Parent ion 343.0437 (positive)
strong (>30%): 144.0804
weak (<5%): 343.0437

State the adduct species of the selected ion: [M+H]+. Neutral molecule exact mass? 342.0368. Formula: C17H15BrN2O. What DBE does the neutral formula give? 11. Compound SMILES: Cc1cc2cc(CNC(=O)c3ccc(Br)cc3)ccc2[nH]1. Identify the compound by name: 4-bromo-N-[(2-methyl-1H-indol-5-yl)methyl]benzamide. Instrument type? Orbitrap ID-X. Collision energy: NCE 20%.
